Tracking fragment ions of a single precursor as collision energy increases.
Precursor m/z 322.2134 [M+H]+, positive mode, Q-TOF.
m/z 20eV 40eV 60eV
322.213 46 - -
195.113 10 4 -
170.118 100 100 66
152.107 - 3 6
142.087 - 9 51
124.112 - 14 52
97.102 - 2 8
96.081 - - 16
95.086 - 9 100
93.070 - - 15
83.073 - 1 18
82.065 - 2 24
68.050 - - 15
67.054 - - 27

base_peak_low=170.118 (C9H16NO2+); base_peak_high=95.086 (C7H11+)
Question: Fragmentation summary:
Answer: 170.118 C9H16NO2+, 142.087 C7H12NO2+, 124.112 C8H14N+, 96.081 C6H10N+, 95.086 C7H11+, 93.070 C7H9+, 83.073 C5H9N+, 82.065 C5H8N+
Question: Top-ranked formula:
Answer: C17H27N3O3
Question: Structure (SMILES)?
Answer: CC1CC(C(=O)O)CC(C)N1Cc1noc(C2CCCCC2)n1
